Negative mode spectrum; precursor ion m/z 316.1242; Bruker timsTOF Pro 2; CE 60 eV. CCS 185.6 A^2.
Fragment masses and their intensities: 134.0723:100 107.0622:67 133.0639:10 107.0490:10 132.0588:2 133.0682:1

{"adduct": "[M-H]-", "neutral_mass": "317.1310", "precursor_ion": "C15H18N5OS-", "fragments": "134.0723 C7H8N3-; 107.0622 C6H7N2-", "formula": "C15H19N5OS", "rdbe": "9", "groups": "urea; thiazole; pyrimidine", "smiles": "Cc1cnc(C(C)CNC(=O)Nc2cnc(C3CC3)nc2)s1"}
